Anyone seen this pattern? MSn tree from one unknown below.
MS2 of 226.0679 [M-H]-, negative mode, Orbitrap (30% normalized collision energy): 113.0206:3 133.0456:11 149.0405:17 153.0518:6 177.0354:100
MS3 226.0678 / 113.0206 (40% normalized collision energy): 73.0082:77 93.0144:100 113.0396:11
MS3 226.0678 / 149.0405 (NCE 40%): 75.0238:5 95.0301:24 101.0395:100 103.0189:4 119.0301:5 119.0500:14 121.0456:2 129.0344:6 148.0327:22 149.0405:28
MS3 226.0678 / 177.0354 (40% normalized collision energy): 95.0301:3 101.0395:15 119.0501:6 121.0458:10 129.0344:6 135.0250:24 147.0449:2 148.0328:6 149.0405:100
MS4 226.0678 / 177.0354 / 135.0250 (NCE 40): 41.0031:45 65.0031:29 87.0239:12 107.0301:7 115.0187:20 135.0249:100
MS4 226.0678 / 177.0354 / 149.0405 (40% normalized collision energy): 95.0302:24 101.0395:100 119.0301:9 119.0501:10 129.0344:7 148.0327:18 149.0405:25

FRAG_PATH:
C11H10F2NO2-, minus C5H7NO2 gives C6H3F2-
C11H10F2NO2-, minus C2H4FNO gives C9H6FO-
C11H10F2NO2-, minus CH4FN gives C10H6FO2-, minus C2H2O gives C8H4FO-
C11H10F2NO2-, minus CH4FN gives C10H6FO2-, minus CO gives C9H6FO-
formula: C11H11F2NO2
name: (3S,4R)-4-(2,4-DIFLUOROPHENYL)PYRROLIDINE-3-CARBOXYLIC ACID
smiles: O=C(O)C1CNCC1c1ccc(F)cc1F
